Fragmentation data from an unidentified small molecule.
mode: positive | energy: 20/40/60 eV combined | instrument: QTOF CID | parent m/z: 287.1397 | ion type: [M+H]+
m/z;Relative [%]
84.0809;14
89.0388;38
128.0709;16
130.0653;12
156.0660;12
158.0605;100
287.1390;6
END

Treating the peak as [M+H]+ leaves a neutral of 287.1397 - 1.0073 = 286.1324 Da.
How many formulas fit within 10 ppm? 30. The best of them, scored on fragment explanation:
C8H20ClFN6O2 +1.4 ppm, 65%
C7H20FN6O3P +2.0 ppm, 74%
C16H18N2O3 +2.4 ppm, 100%
C14H15FN6 -6.3 ppm, 86%
C9H15FN8O2 +7.8 ppm, 100%
Result: C16H18N2O3 (+2.4 ppm, RDBE 9). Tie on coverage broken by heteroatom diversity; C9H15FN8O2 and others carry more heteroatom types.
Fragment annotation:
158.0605 C10H8NO+, loss of C6H11NO2
156.0660 C7H10NO3+, loss of C9H9N
130.0653 C9H8N+, loss of C7H11NO3
128.0709 C6H10NO2+, loss of C10H9NO
84.0809 C5H10N+, loss of C11H9NO3; tetrahydropyridinium (piperidine type)
Product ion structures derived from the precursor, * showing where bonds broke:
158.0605 *C(=O)c1cc2ccccc2n1C
156.0660 *C(=O)N1CCCC(C(=O)O)C1
130.0653 *c1cc2ccccc2n1C
128.0709 *N1CCCC(C(=O)O)C1
Solution: 1-(1-methyl-1H-indole-2-carbonyl)piperidine-3-carboxylic acid (C16H18N2O3), SMILES O=C(O)C1CCCN(C(=O)c2cc3ccccc3n2C)C1.
